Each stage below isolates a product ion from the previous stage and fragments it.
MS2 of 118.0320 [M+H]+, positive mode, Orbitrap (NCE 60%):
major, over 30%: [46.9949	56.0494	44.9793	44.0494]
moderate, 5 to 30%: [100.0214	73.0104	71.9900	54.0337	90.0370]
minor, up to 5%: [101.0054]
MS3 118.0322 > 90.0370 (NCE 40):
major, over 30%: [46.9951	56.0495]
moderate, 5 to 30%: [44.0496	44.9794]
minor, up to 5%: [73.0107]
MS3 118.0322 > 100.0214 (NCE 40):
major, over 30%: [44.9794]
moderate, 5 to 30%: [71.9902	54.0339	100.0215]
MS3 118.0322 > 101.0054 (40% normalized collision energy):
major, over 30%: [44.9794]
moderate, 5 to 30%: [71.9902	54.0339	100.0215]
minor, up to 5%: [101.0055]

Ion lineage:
C4H8NOS+ -(CO)-> C3H8NS+
C4H8NOS+ -(H2O)-> C4H6NS+
C4H8NOS+ -(H3N)-> C4H5OS+
Question: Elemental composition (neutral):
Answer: C4H7NOS
Question: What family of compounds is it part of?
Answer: Organic acids and derivatives > Carboxylic acids and derivatives > Amino acids, peptides, and analogues
Question: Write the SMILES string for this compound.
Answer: C1CC(N)C(=O)S1
Question: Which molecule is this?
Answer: Homocysteine thiolactone
Question: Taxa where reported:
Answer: Homo sapiens
